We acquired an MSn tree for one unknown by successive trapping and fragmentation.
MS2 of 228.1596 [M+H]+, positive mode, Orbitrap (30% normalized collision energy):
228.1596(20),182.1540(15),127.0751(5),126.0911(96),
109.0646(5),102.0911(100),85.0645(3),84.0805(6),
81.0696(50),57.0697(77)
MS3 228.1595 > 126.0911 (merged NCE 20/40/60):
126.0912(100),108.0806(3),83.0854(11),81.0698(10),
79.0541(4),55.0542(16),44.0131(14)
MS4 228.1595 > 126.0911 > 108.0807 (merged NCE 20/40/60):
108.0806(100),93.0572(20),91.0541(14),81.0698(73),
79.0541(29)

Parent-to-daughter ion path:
C12H22NO3+ -(C5H10O2)-> C7H12NO+ -(H2O)-> C7H10N+
Suggest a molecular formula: C12H21NO3. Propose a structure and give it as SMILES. CC(C)(C)C(=O)NC1CCC(C(=O)O)CC1.
